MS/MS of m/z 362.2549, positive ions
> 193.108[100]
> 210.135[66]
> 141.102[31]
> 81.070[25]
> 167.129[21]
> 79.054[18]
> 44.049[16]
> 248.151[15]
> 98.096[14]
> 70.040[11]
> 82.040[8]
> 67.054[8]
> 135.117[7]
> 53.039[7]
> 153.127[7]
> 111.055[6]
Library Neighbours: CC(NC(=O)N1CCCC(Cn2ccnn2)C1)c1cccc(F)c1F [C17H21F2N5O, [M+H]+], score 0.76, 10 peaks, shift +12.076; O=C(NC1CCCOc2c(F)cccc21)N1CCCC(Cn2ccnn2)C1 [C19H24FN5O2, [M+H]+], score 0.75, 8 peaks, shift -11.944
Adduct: [M+H]+
Formula: C19H31N5O2
Fragments: 210.135 C9H16N5O+; 193.108 C9H13N4O+; 141.102 C7H13N2O+
Smiles: O=C(NC1CCOC2(CCCCC2)C1)N1CCCC(Cn2ccnn2)C1
Instrument: Orbitrap ID-X, MSn scans merged into one pseudo-MS2
Collision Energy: merged NCE 20/30/40/60
